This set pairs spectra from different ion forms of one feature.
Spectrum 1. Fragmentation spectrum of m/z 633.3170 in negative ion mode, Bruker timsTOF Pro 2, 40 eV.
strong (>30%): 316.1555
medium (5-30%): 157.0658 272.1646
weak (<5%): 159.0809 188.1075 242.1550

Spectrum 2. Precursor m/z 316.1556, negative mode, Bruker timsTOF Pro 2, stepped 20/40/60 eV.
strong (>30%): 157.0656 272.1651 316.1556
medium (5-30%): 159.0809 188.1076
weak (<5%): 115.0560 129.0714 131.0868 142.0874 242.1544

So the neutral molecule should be 317.1621 from 633.3170 as [2M-H]-; 317.1629 from 316.1556 as [M-H]-.
Formula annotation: C18H23NO4
What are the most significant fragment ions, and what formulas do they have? from the [M-H]- precursor, 272.1651 C17H22NO2-, 188.1076 C12H14NO-, 159.0809 C11H11O-, 157.0656 C11H9O-, 131.0868 C10H11-
Putative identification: 2-{1-[2-(2-methylphenyl)cyclopropyl]-N-(oxan-4-yl)formamido}acetic acid
Compound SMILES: Cc1ccccc1C1CC1C(=O)N(CC(=O)O)C1CCOCC1
